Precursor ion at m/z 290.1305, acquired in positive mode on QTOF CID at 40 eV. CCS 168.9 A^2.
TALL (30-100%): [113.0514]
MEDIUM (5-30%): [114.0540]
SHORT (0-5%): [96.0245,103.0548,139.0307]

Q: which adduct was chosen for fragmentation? [M+H]+
Formula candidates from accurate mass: C15H16FN3O2 (+2.0 ppm), C10H17ClFN7 (+4.9 ppm), C10H16F5N3O (+6.5 ppm), C8H13F2N9O (+7.3 ppm); 25 CHNOPSFCl formulas within 10 ppm
What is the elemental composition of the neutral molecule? C15H16FN3O2
Interpreted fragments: 113.0514 C5H6FN2+
Name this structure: 3-(3-fluoropyridin-4-yl)-1-(2-methoxy-1-phenylethyl)urea
Give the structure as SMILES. COCC(NC(=O)Nc1ccncc1F)c1ccccc1
